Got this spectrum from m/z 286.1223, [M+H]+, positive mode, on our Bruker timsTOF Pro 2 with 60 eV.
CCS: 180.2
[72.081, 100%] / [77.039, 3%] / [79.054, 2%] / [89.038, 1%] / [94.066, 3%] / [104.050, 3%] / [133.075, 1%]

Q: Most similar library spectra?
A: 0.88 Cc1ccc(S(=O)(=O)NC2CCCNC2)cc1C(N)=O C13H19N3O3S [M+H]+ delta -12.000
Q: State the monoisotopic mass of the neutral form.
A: 285.1147
Q: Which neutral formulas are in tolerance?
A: C12H19N3O3S (+1.1 ppm), C9H20FN3O4S (-2.9 ppm), C10H24NO4PS (-4.7 ppm); 30 CHNOPSFCl formulas within 10 ppm
Q: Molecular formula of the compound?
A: C12H19N3O3S
Q: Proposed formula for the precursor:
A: C12H20N3O3S+
Q: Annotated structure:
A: Cc1cc(NC(=O)C(N)C(C)C)cc(S(N)(=O)=O)c1
